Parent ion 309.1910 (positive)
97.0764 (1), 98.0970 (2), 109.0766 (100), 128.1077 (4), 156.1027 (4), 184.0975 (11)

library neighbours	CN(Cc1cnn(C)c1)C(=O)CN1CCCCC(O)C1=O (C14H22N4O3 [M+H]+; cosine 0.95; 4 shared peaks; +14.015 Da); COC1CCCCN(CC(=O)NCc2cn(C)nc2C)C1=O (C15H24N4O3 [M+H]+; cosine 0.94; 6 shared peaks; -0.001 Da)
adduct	[M+H]+
formula	C15H24N4O3
groups	amide; lactam; methoxy; pyrazole
smiles	COC1CCCCN(CC(=O)NCc2cnn(C)c2C)C1=O
instrument	Bruker timsTOF Pro 2
collision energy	20/40/60 eV combined
ccs	167.4
